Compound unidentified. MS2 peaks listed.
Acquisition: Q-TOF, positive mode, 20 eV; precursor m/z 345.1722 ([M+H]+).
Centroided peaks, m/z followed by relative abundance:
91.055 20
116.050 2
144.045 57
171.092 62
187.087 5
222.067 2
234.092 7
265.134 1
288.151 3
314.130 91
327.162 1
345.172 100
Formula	C21H20N4O
Smiles	CN(Cc1nccn1Cc1ccccc1)C(=O)c1cc2ccccn2c1
Name	N-[(1-benzyl-1H-imidazol-2-yl)methyl]-N-methylindolizine-2-carboxamide
